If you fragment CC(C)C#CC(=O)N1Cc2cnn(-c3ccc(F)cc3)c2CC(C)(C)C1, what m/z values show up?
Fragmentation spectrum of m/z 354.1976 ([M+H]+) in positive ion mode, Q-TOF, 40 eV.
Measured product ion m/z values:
{67.055, 32} [C5H7+]
{95.050, 93} [C6H7O+]
{162.072, 15}
{175.068, 15} [C10H8FN2+]
{189.083, 65} [C11H10FN2+]
{258.141, 16} [C15H17FN3+]
{260.156, 14} [C15H19FN3+]
{354.199, 100} [C21H25FN3O+]
CCS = 191.1
